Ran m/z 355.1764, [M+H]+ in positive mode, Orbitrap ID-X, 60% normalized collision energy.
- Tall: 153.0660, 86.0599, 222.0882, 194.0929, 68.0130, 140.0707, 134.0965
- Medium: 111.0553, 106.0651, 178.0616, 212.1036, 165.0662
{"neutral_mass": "354.1692", "formula": "C19H22N4O3", "fragments": "222.0882 C10H12N3O3+; 194.0929 C9H12N3O2+; 178.0616 C8H8N3O2+; 134.0965 C9H12N+; 111.0553 C5H7N2O+; 106.0651 C7H8N+; 86.0599 C4H8NO+; 68.0130 C3H2NO+", "rdbe": "11", "class": "Indoles and derivatives", "groups": "amide, benzene ring, morpholine, pyrimidine", "smiles": "CC1Cc2ccccc2N1C(=O)Cc1nc(=O)cc(N2CCOCC2)[nH]1"}
